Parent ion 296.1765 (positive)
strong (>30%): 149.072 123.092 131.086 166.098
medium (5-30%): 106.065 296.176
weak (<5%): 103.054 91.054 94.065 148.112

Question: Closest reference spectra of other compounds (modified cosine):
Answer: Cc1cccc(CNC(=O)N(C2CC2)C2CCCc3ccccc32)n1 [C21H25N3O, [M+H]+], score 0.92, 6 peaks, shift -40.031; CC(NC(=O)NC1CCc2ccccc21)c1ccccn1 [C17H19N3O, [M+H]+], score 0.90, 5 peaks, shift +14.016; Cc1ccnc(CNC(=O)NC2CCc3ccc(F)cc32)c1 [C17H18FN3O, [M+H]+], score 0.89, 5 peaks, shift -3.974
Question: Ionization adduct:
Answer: [M+H]+
Question: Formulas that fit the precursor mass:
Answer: C18H21N3O (+2.6 ppm), C16H26NO2P (-3.0 ppm), C17H26ClNO (-3.6 ppm), C8H19F2N9O (+3.9 ppm); 14 CHNOPSFCl formulas within 10 ppm
Question: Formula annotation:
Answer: C18H21N3O
Question: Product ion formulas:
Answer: 166.098 C8H12N3O+; 149.072 C8H9N2O+; 131.086 C10H11+; 123.092 C7H11N2+; 106.065 C7H8N+
Question: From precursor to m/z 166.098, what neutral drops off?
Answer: C10H10
Question: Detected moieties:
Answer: urea; benzene ring; pyridine
Question: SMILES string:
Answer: c1ccc(C2(NC(=O)NCCc3ccccn3)CCC2)cc1
Question: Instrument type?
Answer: Bruker timsTOF Pro 2
Question: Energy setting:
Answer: 20 eV
Question: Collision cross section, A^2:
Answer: 170.1
